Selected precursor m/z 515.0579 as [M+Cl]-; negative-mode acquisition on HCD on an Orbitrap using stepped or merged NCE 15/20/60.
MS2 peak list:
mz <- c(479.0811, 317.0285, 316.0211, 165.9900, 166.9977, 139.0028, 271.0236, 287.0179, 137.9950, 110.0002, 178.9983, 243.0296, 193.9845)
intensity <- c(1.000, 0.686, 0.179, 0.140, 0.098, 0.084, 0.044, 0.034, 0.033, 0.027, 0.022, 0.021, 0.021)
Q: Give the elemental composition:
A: C21H20O13
Q: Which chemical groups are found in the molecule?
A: phenol; alcohol; glycoside; benzene ring
Q: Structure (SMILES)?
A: O=c1c(O)c(-c2ccc(O)c(O)c2)oc2cc(OC3OC(CO)C(O)C(O)C3O)c(O)c(O)c12
Q: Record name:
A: Quercetagitrin
